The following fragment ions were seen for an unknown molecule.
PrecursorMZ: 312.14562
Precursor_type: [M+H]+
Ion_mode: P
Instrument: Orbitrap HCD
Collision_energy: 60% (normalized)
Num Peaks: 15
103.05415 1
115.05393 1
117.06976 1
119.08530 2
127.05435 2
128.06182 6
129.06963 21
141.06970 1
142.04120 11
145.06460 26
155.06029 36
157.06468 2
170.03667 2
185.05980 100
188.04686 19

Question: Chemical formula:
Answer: C16H17N5O2
Question: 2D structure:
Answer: CCCn1nnc(NC(=O)c2cc3ccccc3cc2OC)n1
